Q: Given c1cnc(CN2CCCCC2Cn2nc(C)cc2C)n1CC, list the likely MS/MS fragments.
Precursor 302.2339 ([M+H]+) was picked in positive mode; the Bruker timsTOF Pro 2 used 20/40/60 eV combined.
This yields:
+++ [above 30% of base peak]	109.077 [C6H9N2+], 110.097 [C7H12N+], 206.166 [C12H20N3+], 302.235 [C17H28N5+]
++ [5-30%]	81.045 [C4H5N2+], 82.065 [C5H8N+], 205.146
+ [below 5%]	94.065 [C6H8N+], 95.073 [C6H9N+], 98.097 [C6H12N+]
CCS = 169.8
